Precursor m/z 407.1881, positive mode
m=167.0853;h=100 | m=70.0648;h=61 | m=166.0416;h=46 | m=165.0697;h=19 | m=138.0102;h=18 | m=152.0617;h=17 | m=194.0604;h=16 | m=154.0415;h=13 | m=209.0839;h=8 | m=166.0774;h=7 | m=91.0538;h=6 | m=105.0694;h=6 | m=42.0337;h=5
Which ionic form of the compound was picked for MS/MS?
[M+H]+
State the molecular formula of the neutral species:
C25H27ClN2O
Name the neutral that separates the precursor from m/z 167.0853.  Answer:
C12H17ClN2O
Proposed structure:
OC(CN1CCN(c2cccc(Cl)c2)CC1)C(c1ccccc1)c1ccccc1
Instrument:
Orbitrap ID-X
Collision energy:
NCE 60
